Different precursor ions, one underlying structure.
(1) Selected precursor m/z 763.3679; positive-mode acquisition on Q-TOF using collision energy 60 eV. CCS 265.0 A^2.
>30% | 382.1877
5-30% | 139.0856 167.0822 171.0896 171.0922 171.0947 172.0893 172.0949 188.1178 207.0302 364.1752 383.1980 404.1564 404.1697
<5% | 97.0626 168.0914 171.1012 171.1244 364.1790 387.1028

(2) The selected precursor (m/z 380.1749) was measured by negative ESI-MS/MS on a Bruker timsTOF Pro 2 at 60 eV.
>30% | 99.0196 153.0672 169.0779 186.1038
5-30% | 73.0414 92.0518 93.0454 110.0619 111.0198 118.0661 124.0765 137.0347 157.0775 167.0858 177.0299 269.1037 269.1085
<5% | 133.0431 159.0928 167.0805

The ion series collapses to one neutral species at 381.1803 from 763.3679 as [2M+H]+; 381.1822 from 380.1749 as [M-H]-.
{"formula": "C20H23N5O3", "fragments": "from the [2M+H]+ precursor, 382.1877 C20H24N5O3+; 188.1178 C11H14N3+; 171.0922 C11H11N2+; 167.0822 C8H11N2O2+; 139.0856 C7H11N2O+", "smiles": "CC1(C2CC2)NC(=O)N(CC(=O)NCCc2cnn(-c3ccccc3)c2)C1=O"}
